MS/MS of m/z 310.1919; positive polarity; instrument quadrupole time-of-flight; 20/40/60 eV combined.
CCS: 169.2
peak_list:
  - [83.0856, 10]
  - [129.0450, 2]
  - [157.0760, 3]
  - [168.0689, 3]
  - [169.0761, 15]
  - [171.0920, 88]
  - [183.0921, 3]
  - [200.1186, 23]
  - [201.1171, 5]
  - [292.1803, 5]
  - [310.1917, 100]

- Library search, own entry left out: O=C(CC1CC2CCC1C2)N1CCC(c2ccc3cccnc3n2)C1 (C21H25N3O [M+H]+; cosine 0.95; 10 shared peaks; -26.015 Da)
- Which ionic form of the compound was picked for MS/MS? [M+H]+
- Give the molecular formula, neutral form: C19H23N3O
- State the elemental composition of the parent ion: C19H24N3O+
- Peak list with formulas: 292.1803 C19H22N3+; 200.1186 C12H14N3+; 183.0921 C12H11N2+; 171.0920 C11H11N2+; 169.0761 C11H9N2+; 83.0856 C6H11+
- Detected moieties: amide, pyridine, pyrrolidine
- Annotation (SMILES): C=C(C)CC(C)C(=O)N1CCC(c2ccc3cccnc3n2)C1
